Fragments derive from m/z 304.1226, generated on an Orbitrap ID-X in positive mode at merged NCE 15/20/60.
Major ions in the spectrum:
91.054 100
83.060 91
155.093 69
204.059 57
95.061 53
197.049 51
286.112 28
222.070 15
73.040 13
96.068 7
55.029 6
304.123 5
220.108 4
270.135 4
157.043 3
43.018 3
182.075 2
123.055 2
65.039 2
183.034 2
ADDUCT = [M+H]+
NEUTRAL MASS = 303.1154
FRAGMENTS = 204.059 C10H10N3S+; 155.093 C6H11N4O+; 95.061 C5H7N2+; 91.054 C7H7+; 83.060 C4H7N2+
DIAGNOSTIC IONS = 91.054 = benzyl/tropylium
FORMULA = C14H17N5OS
RDBE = 9
SMILES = Cc1ccn(CC(=O)NNC(=S)NCc2ccccc2)n1
